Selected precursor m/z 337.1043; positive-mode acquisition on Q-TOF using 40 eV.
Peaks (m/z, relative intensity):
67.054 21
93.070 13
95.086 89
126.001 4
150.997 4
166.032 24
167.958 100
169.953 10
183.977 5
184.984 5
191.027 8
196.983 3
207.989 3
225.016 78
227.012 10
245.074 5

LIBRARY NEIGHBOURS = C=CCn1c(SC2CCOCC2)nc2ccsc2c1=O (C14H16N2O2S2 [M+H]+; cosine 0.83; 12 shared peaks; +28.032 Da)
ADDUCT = [M+H]+
NEUTRAL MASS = 336.0966
CANDIDATE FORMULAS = C16H20N2O2S2 (+1.2 ppm), C10H13N10O2P (+2.9 ppm), C13H13FN6O4 (-3.6 ppm); 91 CHNOPSFCl formulas within 10 ppm
FORMULA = C16H20N2O2S2
SMILES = C=CCn1c(SCC2(O)CCCCC2)nc2sccc2c1=O
